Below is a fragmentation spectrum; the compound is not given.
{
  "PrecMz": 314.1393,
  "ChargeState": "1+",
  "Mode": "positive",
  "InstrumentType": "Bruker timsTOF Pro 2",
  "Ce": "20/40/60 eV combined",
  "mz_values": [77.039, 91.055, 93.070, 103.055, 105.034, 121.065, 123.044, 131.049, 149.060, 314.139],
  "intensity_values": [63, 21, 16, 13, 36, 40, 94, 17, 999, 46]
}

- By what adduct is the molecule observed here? [M+H]+
- Best-fit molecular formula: C18H19NO4
- What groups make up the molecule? carboxylic acid, tertiary amine, benzene ring
- Compound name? 2-({[(2,3-dihydro-1,4-benzodioxin-6-yl)methyl](methyl)amino}methyl)benzoic acid
- Structure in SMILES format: CN(Cc1ccc2c(c1)OCCO2)Cc1ccccc1C(=O)O
